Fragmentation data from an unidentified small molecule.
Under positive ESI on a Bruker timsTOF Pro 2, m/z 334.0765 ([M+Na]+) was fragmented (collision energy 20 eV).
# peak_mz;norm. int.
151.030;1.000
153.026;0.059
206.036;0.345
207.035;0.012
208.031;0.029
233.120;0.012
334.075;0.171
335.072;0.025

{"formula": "C12H17N5OS2", "smiles": "CN(Cc1cscn1)C(=O)Nc1nnc(C(C)(C)C)s1"}
